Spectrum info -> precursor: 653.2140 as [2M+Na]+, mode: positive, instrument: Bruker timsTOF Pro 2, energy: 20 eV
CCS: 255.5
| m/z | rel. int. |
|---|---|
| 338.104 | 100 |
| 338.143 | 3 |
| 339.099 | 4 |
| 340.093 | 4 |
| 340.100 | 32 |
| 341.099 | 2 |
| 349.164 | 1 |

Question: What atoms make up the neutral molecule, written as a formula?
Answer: C17H18ClN3O
